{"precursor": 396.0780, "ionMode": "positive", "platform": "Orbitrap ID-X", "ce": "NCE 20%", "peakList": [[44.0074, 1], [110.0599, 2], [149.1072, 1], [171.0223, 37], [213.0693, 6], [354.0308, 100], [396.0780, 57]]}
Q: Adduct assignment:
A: [M+H]+
Q: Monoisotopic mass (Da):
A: 395.0707
Q: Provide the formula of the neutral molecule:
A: C17H18ClN3O4S
Q: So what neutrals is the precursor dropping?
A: C3H6 (propene) to 354.0308
Q: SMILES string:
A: c12cc(S(=O)(=O)N(Cc3ccccn3)C(C)C)c(Cl)cc1NC(=O)CO2
